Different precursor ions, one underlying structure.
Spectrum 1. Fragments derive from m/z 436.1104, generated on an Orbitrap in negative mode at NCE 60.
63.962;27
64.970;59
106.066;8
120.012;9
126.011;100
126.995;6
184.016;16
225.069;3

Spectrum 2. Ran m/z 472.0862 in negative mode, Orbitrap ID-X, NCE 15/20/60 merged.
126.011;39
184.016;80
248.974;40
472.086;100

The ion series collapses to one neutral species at 437.1177 from 436.1104 as [M-H]-, 437.1168 from 472.0862 as [M+Cl]-.
{"formula": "C20H24ClN3O4S", "fragments": "from the [M+Cl]- precursor, 184.016 C8H7ClNO2-", "smiles": "O=C(COc1ccc(Cl)cc1)NCCS(=O)(=O)N1CCN(c2ccccc2)CC1"}
